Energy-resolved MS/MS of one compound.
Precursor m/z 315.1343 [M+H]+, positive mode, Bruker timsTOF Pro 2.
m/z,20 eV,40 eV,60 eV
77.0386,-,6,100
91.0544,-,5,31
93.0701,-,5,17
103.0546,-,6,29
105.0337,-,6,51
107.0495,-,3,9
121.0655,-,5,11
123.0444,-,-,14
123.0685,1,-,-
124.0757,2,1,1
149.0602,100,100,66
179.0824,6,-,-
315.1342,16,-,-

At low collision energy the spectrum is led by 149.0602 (C9H9O2+); at high energy, 77.0386 (C6H5+) takes over.
Question: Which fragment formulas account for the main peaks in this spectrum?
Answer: 149.0602 C9H9O2+; 123.0444 C7H7O2+; 121.0655 C8H9O+; 105.0337 C7H5O+; 103.0546 C8H7+; 93.0701 C7H9+; 91.0544 C7H7+; 77.0386 C6H5+
Question: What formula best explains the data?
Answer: C17H18N2O4
Question: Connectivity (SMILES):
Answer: N(Cc1cccc2c1OCCO2)C(=O)Nc1ccc(OC)cc1
